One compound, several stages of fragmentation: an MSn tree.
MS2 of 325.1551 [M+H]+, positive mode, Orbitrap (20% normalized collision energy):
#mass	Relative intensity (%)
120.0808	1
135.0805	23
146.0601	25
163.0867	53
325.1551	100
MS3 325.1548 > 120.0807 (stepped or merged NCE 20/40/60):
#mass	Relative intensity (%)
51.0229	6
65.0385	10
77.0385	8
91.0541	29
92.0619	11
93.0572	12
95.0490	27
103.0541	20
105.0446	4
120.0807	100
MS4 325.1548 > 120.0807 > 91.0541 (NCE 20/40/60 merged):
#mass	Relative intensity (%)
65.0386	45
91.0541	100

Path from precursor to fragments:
C19H21N2O3+ -(C11H11NO3)-> C8H10N+ -(CH3N)-> C7H7+
Question: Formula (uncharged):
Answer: C19H20N2O3
Question: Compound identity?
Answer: 2-(3-methoxy-4-methylphenyl)-N-(1-oxo-1,2,3,4-tetrahydroisoquinolin-5-yl)acetamide
Question: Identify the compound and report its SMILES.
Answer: COc1cc(CC(=O)Nc2cccc3c2CCNC3=O)ccc1C
